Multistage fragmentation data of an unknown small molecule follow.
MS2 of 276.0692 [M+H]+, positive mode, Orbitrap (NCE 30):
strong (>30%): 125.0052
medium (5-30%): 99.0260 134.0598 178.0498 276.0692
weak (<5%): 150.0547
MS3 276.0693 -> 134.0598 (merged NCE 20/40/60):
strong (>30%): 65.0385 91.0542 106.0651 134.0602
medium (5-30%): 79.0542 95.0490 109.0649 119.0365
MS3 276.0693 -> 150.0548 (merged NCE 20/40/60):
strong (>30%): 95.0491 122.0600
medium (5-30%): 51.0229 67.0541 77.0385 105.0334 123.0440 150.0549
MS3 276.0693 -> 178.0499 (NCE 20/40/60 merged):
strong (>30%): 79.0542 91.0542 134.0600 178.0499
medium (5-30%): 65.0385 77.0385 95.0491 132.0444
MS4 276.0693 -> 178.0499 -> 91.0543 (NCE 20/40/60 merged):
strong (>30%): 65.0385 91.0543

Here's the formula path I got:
C14H14NO3S+ -(C6H6O2S)-> C8H8NO+
C14H14NO3S+ -(C6H6OS)-> C8H8NO2+
C14H14NO3S+ -(C5H6S)-> C9H8NO3+ -(C2HNO3)-> C7H7+
Question: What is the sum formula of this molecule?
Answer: C14H13NO3S
Question: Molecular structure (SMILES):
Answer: Cc1cc(NC(=O)c2cscc2C)ccc1C(=O)O
